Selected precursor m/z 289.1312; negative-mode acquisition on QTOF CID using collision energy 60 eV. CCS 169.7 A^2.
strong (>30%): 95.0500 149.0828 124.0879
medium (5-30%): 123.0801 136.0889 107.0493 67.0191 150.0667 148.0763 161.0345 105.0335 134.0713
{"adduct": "[M-H]-", "formula": "C14H18N4O3", "rdbe": "8", "smiles": "C1CN(C(=O)c2ccco2)CC(c2nc(CCC)n[nH]2)O1", "name": "4-(furan-2-carbonyl)-2-(3-propyl-1H-1,2,4-triazol-5-yl)morpholine"}
